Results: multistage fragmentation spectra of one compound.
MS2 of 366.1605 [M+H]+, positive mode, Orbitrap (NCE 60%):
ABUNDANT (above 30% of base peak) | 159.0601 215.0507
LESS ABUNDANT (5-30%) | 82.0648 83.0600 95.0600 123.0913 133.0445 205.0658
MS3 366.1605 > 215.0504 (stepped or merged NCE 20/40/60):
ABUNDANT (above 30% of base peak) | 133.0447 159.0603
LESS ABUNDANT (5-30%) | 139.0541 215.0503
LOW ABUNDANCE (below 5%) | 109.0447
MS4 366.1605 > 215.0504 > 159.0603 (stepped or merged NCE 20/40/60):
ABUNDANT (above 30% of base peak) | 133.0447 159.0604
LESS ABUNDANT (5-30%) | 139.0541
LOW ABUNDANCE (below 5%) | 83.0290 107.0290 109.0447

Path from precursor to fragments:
C21H21FN3O2+ -(C8H13N3)-> C13H8FO2+ -(C2O2)-> C11H8F+
{"formula": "C21H20FN3O2", "smiles": "Cc1nccn1CC1CN(C(=O)c2cccc(Oc3ccc(F)cc3)c2)C1"}
